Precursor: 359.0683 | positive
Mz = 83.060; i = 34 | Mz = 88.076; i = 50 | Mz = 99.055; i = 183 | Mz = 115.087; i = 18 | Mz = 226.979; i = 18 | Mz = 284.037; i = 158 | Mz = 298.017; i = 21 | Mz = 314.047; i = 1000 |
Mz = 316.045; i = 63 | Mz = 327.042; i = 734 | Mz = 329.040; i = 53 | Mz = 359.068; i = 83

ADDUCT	[M+H]+
FORMULA	C12H14F4N2O4S
RDBE	5
GROUPS	amide; methoxy; sulfonamide; benzene ring; trifluoromethyl; aryl fluoride
SMILES	C(N)(=O)CN(CCOC)S(=O)(=O)c1ccc(F)c(C(F)(F)F)c1
INSTRUMENT	Bruker timsTOF Pro 2
COLLISION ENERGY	20 eV
CCS	172.3
